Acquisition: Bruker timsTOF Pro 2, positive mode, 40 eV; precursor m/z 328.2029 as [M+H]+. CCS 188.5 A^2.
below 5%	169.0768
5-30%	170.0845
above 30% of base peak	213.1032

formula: C19H25N3O2
fragments: 213.1032 C13H13N2O+; 170.0845 C11H10N2+
smiles: Cc1cc(C)cc(-n2nc(C(=O)N3CCC(C)(O)CC3)cc2C)c1
name: 1-[1-(3,5-dimethylphenyl)-5-methyl-1H-pyrazole-3-carbonyl]-4-methylpiperidin-4-ol
